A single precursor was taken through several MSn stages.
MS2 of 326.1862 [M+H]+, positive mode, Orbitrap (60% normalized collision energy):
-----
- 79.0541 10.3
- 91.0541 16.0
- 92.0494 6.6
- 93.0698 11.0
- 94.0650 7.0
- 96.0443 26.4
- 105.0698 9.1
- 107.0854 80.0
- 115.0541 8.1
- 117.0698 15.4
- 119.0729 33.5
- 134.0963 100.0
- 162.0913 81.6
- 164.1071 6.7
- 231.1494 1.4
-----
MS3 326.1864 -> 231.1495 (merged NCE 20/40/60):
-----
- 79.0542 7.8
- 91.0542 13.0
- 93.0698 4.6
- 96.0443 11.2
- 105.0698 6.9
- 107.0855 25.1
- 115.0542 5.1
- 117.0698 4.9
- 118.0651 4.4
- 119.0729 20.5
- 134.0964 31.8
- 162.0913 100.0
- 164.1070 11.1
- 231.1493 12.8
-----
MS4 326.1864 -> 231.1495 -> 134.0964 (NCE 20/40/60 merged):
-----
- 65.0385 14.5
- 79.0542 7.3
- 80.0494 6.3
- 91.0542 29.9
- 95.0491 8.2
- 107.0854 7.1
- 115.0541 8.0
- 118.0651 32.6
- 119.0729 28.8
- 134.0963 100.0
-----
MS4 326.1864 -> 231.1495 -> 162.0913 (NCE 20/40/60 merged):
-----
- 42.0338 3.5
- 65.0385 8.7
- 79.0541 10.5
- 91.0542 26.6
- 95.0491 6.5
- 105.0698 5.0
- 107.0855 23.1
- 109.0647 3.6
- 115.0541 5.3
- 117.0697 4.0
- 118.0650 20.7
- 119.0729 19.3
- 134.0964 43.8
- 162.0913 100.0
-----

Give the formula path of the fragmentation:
C19H24N3O2+ -(C5H5NO)-> C14H19N2O+ -(C5H7NO)-> C9H12N+
C19H24N3O2+ -(C5H5NO)-> C14H19N2O+ -(C4H7N)-> C10H12NO+
1. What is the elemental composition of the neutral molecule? C19H23N3O2
2. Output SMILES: O(c1ccccn1)C1CCN(C(=O)c2ccc(C(C)C)nc2C)C1
